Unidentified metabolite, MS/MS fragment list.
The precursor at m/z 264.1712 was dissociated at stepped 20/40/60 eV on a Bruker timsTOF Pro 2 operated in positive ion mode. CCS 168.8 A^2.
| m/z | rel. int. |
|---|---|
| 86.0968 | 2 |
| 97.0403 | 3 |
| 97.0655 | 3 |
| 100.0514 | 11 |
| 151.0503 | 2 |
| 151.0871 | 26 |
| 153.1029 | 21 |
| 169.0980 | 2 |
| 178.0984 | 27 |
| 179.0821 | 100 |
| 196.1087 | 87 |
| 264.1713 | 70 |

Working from [M+H]+: M = 264.1712 - 1.0073 = 263.1639 Da.
My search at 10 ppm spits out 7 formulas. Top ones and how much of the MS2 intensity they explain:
C7H21N9S -0.5 ppm, 67%
C14H21N3O2 +2.1 ppm, 100%
C11H22FN3O3 -2.3 ppm, 6%
C9H22ClN7 +5.3 ppm, 86%
C7H18FN9O +7.9 ppm, 33%
For C14H21N3O2, m/z 153.1029 corresponds to C8H13N2O+; C9H22ClN7 offers no such fragment.
Given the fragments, C14H21N3O2 is the most plausible formula (+2.1 ppm; RDBE 6).
Main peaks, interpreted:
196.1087 C9H14N3O2+, loss of C5H8
179.0821 C9H11N2O2+, loss of C5H11N
178.0984 C9H12N3O+, loss of C5H10O
153.1029 C8H13N2O+, loss of C6H9NO
151.0871 C8H11N2O+, loss of C6H11NO
100.0514 C3H6N3O+, loss of C11H16O
This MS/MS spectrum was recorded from O=C(Cc1noc(CC2CCC2)n1)NC1CCCC1, which has the formula C14H21N3O2.
